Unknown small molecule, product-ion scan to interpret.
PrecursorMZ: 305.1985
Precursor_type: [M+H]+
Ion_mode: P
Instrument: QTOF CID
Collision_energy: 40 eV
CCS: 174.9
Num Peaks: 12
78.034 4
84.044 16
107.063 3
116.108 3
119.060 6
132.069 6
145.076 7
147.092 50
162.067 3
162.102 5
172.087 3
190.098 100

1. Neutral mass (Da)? 304.1899
2. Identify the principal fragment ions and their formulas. 190.098 C10H12N3O+, 162.102 C9H12N3+, 147.092 C9H11N2+, 145.076 C9H9N2+, 132.069 C8H8N2+, 119.060 C7H7N2+, 84.044 C4H6NO+, 78.034 C5H4N+
3. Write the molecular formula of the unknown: C16H24N4O2
4. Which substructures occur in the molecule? aniline nitrogen, urea, pyridine, morpholine, pyrrolidine
5. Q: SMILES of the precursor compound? CC1CN(C(=O)NC2CCN(c3ccccn3)C2)C(C)CO1
